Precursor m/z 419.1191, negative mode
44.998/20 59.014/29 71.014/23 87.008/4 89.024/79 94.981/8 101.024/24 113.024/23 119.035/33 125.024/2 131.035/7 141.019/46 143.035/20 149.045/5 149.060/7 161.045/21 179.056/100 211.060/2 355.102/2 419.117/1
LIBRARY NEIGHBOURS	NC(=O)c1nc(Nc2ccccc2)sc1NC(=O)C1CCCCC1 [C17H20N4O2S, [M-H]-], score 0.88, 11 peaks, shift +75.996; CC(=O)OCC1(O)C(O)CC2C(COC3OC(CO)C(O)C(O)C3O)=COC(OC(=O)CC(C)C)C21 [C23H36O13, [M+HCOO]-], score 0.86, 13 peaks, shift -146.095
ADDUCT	[M+HCOO]-
FORMULA	C16H22O10
FRAGMENTS	179.056 C6H11O6-, 141.019 C6H5O4-, 89.024 C3H5O3-
NP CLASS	Terpenoids; Monoterpenoids; Secoiridoid monoterpenoids
NAME	Swertiamarin
SMILES	C=CC1C(OC2OC(CO)C(O)C(O)C2O)OC=C2C(=O)OCCC21O
REPORTED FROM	Swertia japonica, Gentiana lutea, Centaurium erythraea, Swertia pseudochinensis and others
INSTRUMENT	Orbitrap ID-X
COLLISION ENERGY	NCE 20
